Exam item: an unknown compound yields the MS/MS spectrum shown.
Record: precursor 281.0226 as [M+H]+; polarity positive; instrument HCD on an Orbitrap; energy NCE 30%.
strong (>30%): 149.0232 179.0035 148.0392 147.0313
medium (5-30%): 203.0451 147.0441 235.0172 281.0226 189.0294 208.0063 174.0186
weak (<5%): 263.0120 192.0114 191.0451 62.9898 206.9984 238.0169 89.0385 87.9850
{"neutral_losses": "H2O (water) to 263.0120, CH2O2 (formic acid (or H2O + CO)) to 235.0172", "formula": "C11H8N2O5S", "smiles": "O=C(O)CSc1nnc(-c2ccc3c(c2)OCO3)o1"}
